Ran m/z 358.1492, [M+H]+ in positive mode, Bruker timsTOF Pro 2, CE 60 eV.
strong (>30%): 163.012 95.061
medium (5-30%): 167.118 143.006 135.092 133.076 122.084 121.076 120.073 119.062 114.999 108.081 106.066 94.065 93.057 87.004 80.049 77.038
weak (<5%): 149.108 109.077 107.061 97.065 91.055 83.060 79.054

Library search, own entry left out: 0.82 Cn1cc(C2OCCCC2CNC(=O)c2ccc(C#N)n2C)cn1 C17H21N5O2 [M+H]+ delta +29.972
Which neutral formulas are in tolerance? C15H18F3N5O2 (+1.9 ppm), C12H22F3N5O2S (-7.6 ppm), C10H16F5N9 (-8.3 ppm), C18H15N9 (-8.7 ppm); 65 CHNOPSFCl formulas within 10 ppm
Formula: C15H18F3N5O2
Known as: N-{[(2R,3S)-2-(1-methyl-1H-pyrazol-5-yl)oxan-3-yl]methyl}-3-(trifluoromethyl)-1H-pyrazole-5-carboxamide
Translate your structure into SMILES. Cn1nccc1C1OCCCC1CNC(=O)c1cc(C(F)(F)F)n[nH]1
